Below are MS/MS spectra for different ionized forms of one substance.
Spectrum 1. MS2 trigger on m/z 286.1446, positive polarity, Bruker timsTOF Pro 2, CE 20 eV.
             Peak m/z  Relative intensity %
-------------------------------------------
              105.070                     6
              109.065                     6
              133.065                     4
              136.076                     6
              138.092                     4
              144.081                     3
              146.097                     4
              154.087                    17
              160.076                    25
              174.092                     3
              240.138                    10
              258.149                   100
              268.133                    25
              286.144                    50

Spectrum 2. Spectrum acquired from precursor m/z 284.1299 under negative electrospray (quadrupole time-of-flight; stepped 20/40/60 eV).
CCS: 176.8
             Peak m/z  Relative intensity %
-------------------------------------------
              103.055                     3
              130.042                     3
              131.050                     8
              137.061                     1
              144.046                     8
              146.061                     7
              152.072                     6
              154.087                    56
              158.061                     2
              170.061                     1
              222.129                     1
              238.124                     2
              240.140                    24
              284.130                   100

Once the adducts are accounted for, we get 285.1373 from 286.1446 as [M+H]+; 285.1372 from 284.1299 as [M-H]-.
1. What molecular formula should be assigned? C17H19NO3
2. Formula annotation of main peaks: from the [M+H]+ precursor, 268.133 C17H18NO2+; 258.149 C16H20NO2+; 240.138 C16H18NO+; 160.076 C10H10NO+; 154.087 C8H12NO2+
3. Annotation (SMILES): c1ccc2c(c1)CC2C(=O)N1CCC2(CC1)CC2C(=O)O
